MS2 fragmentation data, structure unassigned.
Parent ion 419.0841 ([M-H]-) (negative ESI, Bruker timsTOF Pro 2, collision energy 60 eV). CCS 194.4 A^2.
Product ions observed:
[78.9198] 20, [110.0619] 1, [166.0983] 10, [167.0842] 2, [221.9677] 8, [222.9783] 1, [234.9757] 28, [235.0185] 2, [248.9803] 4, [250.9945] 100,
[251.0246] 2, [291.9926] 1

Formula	C17H21BrN6O2
Smiles	NC(=O)C1CCN(CC(=O)NCc2nc(-c3ccc(Br)cc3)n[nH]2)CC1
